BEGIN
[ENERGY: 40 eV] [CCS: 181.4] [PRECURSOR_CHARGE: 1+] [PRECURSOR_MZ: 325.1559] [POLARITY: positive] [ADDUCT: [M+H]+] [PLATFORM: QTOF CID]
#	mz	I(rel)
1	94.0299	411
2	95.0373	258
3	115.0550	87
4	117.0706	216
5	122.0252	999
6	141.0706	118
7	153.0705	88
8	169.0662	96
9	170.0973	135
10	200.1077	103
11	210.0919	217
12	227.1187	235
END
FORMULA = C19H20N2O3
SMILES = C1OCCC1Oc1cc(C(=O)NCC2Cc3ccccc32)ccn1
